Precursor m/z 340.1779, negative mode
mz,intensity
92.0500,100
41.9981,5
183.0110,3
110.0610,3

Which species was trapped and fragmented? [M-H]-. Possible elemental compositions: C18H23N5O2 (0.0 ppm), C9H25FN9O2P (-0.3 ppm), C18H31NOS2 (+1.4 ppm), C15H27ClF3N3 (+1.8 ppm), C16H28N3O3P (-4.8 ppm); 16 CHNOPSFCl formulas within 5 ppm. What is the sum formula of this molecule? C18H23N5O2. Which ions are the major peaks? 92.0500 C6H6N-; 41.9981 CNO-. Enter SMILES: CN(C(=O)C1CCCN(C(=O)Nc2ccccc2)C1)c1cnn(C)c1. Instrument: Orbitrap ID-X. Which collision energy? 60% (normalized).
